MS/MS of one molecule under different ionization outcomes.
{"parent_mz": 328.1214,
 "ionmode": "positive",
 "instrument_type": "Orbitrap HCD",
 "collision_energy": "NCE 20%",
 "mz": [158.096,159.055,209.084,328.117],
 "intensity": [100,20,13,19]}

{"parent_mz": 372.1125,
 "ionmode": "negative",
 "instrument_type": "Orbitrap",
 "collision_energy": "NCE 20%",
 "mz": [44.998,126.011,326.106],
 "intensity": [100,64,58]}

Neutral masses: 327.1141 from 328.1214 as [M+H]+; 327.1143 from 372.1125 as [M+HCOO]-.
Determine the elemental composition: C18H18ClN3O. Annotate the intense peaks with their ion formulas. from the [M+H]+ precursor, 158.096 C11H12N+. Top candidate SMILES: Cc1cc2cc(CNC(=O)Nc3ccc(Cl)cc3)ccc2n1C.
